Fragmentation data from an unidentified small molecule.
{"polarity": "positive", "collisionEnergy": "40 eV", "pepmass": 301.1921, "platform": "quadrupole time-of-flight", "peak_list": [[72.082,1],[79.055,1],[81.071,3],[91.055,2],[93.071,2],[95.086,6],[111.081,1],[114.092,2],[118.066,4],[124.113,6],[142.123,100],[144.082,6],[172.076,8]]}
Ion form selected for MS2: [M+H]+. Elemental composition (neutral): C18H24N2O2. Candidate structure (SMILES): Cc1ccc(-c2cc(CN3CCC(CO)CC3C)on2)cc1.
